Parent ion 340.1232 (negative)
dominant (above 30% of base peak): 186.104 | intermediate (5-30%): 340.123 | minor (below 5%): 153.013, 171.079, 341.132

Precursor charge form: [M-H]-. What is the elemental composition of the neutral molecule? C17H19N5OS. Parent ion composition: C17H18N5OS-. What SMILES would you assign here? Cc1csc(CNC(=O)Nc2cc(-c3ccccc3C)nn2C)n1. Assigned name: 3-[(4-methyl-1,3-thiazol-2-yl)methyl]-1-[1-methyl-3-(2-methylphenyl)-1H-pyrazol-5-yl]urea. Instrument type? Bruker timsTOF Pro 2. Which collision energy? 20 eV. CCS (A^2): 203.4.
